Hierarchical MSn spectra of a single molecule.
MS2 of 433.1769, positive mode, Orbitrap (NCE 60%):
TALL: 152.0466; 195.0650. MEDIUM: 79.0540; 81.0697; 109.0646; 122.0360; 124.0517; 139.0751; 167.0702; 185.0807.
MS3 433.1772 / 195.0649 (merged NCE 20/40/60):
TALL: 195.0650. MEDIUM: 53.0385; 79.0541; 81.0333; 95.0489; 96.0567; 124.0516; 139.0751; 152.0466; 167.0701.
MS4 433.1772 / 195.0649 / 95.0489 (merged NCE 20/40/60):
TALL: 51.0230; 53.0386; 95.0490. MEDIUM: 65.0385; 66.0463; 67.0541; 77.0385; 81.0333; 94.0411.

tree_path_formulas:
C22H26FN2O6+, minus C12H15FN2O2 gives C10H11O4+, minus C4H4O3 gives C6H7O+
ADDUCT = [M+H]+
FORMULA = C22H25FN2O6
SMILES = c1(OC)c(OC)cc(C(=O)OCC(=O)N2CCN(c3ccccc3F)CC2)cc1OC
NAME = 2-[4-(2-FLUOROPHENYL)PIPERAZIN-1-YL]-2-OXOETHYL 3,4,5-TRIMETHOXYBENZOATE
